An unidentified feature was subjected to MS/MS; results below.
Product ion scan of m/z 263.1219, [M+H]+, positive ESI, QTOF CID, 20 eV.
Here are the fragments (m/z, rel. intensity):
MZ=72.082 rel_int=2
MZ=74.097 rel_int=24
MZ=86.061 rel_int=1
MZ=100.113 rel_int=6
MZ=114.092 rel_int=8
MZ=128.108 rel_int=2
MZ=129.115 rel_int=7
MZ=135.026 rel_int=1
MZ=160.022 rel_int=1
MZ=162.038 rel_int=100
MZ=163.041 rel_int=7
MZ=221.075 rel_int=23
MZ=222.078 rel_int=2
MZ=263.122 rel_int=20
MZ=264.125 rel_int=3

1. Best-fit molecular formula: C14H18N2OS
2. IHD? 7
3. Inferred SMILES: CC(Sc1cccc(C#N)c1)C(=O)N(C)C(C)C
